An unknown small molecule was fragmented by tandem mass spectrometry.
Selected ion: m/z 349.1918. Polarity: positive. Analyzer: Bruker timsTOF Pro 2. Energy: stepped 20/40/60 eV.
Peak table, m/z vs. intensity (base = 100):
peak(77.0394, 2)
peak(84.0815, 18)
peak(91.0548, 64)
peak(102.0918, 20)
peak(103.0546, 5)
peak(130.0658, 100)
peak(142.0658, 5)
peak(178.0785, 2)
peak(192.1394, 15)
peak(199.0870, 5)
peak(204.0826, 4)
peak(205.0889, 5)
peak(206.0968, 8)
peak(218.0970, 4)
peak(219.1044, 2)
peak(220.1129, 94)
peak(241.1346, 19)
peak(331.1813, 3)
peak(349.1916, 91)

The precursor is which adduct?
[M+H]+
Give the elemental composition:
C22H24N2O2
2D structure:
O=C(Cc1c[nH]c2ccccc12)N1CCC(OCc2ccccc2)CC1
